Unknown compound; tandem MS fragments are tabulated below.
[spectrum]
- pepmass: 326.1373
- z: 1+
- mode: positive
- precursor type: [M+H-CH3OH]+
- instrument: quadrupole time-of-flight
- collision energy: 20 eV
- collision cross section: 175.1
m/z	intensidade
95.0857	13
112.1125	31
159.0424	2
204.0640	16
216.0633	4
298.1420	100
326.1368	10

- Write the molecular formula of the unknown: C18H22F3NO3
- Which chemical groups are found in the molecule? ester; amide; methoxy; benzene ring; trifluoromethyl
- Proposed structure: C1CCCC(CNC(=O)Cc2ccc(C(F)(F)F)cc2)(C(=O)OC)C1
